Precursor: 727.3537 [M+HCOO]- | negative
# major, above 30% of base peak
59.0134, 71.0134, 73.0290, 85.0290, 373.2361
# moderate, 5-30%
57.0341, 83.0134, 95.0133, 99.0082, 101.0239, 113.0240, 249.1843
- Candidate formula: C35H54O13
- Which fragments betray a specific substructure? 113.0240 = hexuronic-acid or hexose ring fragment; 59.0134 = acetate or sugar cross-ring ion
- What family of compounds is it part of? Steroids and steroid derivatives / Steroid lactones
- Origin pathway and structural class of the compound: Terpenoids / Steroids
- Tentative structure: CC1OC(OC2CCC3(C)C(CCC4C3CCC3(C)C(C5=CC(=O)OC5)CCC43O)C2)C(OC2OC(CO)C(O)C(O)C2O)C(O)C1O
- Taxa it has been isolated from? Digitalis lanata
- Which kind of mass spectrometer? Orbitrap ID-X
- Collision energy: NCE 60%
